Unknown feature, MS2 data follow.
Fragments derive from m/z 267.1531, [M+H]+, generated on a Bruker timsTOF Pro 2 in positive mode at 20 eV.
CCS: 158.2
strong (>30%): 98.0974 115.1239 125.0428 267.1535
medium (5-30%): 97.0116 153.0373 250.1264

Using [M+H]+, the arithmetic 267.1531 - 1.0073 gives 266.1458 Da for M.
Accurate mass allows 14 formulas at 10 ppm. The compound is C14H22N2OS (+2.0 ppm, 5 rings plus double bonds).
Peak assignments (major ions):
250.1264 C14H20NOS+, loss of ammonia (H3N)
153.0373 C8H9OS+, loss of C6H14N2
125.0428 C7H9S+, loss of C7H14N2O
115.1239 C6H15N2+, loss of C8H8OS
98.0974 C6H12N+, loss of C8H11NOS
97.0116 C5H5S+, loss of C9H18N2O
Portions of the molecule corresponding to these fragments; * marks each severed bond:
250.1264 *C1CCN(C(=O)C(C)Cc2cccs2)C(C)C1
153.0373 *C(=O)C(C)Cc1cccs1
125.0428 *C(C)Cc1cccs1
115.1239 *N1CCC(N)CC1C
Formula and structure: C14H22N2OS; CC(Cc1cccs1)C(=O)N1CCC(N)CC1C
Note: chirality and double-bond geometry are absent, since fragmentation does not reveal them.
